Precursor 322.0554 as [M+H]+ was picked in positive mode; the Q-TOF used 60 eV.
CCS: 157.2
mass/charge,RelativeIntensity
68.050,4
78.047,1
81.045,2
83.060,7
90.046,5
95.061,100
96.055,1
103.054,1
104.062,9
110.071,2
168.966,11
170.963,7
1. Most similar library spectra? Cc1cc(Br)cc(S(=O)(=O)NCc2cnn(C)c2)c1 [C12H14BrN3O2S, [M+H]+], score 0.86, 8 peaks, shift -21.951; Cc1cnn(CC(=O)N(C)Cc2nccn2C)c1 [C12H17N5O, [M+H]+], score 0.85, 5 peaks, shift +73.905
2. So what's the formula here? C14H16BrN3O
3. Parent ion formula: C14H17BrN3O+
4. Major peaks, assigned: 168.966 C7H6Br+, 104.062 C8H8+, 95.061 C5H7N2+, 90.046 C7H6+, 83.060 C4H7N2+
5. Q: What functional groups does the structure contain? amide; benzene ring; pyrazole; aryl bromide
6. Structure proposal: C(=O)(CCc1ccc(Br)cc1)NCc1ccnn1C
